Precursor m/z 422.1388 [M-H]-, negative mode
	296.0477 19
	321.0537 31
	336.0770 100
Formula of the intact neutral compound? C22H22ClN5O2. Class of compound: Organoheterocyclic compounds > Benzodiazepines > 1,4-benzodiazepines. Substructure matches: amide, methoxy, benzene ring, aryl chloride. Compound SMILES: CCNC(=O)CC1N=C(c2ccc(Cl)cc2)c2cc(OC)ccc2-n2c(C)nnc21. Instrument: Orbitrap ID-X. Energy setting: NCE 30.
